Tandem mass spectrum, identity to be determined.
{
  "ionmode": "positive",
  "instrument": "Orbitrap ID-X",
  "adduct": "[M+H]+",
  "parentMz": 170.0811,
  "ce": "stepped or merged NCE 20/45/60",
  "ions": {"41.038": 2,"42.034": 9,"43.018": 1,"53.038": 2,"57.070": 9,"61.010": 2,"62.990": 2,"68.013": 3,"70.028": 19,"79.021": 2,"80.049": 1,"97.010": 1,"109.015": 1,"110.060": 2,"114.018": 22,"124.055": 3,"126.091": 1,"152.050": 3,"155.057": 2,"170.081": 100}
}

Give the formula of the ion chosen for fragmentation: C8H12NO3+. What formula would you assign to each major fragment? 114.018 C4H4NO3+; 70.028 C3H4NO+; 42.034 C2H4N+. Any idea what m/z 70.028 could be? C3H4NO+. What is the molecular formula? C8H11NO3. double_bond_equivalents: 4. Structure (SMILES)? CC(C)(C)c1ocnc1C(=O)O.
